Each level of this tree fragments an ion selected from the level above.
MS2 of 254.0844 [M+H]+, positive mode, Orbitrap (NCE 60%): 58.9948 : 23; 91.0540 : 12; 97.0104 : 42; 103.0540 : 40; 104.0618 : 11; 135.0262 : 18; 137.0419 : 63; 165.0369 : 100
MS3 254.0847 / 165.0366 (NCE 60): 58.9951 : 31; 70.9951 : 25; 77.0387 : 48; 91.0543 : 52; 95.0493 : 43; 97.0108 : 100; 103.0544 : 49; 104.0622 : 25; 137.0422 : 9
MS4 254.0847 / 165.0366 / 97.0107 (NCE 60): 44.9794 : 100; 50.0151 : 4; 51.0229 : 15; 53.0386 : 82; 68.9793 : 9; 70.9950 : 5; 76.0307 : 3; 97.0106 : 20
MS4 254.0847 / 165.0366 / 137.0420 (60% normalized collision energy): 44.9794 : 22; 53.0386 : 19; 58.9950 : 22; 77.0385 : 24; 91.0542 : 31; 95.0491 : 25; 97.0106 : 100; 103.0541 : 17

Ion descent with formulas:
C12H16NO3S+, minus C3H7NO2 gives C9H9OS+, minus C4H4O gives C5H5S+
C12H16NO3S+, minus C3H7NO2 gives C9H9OS+, minus CO gives C8H9S+
FORMULA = C12H15NO3S
SMILES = CC(NC(=O)c1csc2c1CCCC2)C(=O)O
